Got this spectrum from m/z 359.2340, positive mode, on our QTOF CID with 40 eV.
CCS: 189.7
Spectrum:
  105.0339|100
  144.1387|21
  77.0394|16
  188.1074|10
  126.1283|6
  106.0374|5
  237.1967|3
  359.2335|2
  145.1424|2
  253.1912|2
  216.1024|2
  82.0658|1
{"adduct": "[M+H]+", "formula": "C21H30N2O3", "smiles": "CCCC1(CO)CCN(C(=O)C2CCN(C(=O)c3ccccc3)CC2)C1", "name": "[1-(1-benzoylpiperidine-4-carbonyl)-3-propylpyrrolidin-3-yl]methanol"}
